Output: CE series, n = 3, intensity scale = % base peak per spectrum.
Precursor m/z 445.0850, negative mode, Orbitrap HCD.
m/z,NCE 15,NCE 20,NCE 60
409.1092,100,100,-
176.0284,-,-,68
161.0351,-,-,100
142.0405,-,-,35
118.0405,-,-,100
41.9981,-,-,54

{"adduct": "[M+Cl]-", "fragments": "409.1092 C19H17N6O3S-, 176.0284 C8H6N3S-, 41.9981 CNO-", "formula": "C19H18N6O3S", "smiles": "NC(=O)CCNC(=O)c1ccc(NC(=O)c2csc(Nc3ccccn3)n2)cc1"}
